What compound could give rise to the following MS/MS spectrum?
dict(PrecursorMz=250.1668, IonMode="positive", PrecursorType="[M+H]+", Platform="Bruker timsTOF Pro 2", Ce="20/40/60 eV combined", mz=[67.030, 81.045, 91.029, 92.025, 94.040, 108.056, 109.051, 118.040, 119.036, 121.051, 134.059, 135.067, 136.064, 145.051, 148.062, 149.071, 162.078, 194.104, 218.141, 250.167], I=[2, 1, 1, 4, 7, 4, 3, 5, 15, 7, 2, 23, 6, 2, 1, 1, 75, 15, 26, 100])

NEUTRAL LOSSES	CH4O (methanol) to 218.141, C4H8 (butene) to 194.104
FORMULA	C12H19N5O
SMILES	COCCN(CC(C)C)c1ncnc2nc[nH]c12
